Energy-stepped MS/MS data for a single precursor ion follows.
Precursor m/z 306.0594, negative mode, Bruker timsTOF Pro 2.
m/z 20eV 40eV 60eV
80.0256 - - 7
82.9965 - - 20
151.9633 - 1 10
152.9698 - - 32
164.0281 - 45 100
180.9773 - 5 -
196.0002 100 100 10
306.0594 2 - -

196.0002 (C7H6N3S2-) rules the low-energy spectrum, and 164.0281 (C7H6N3S-) rules the high-energy one.
Q: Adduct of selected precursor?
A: [M-H]-
Q: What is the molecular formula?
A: C11H13N7S2
Q: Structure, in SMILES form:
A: Cn1c(SCCCc2nnn[nH]2)nnc1-c1cccs1
